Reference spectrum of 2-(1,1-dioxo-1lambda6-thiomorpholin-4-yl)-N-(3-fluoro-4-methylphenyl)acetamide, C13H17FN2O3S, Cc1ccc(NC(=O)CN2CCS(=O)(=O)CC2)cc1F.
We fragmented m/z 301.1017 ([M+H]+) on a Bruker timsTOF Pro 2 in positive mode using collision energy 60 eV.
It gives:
```
82.066 34 C5H8N+
83.072 26 C5H9N+
86.060 2 C4H8NO+
104.017 4 C3H6NOS+
120.011 12 C3H6NO2S+
148.043 100 C5H10NO2S+
150.039 6
```
Collision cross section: 173.3
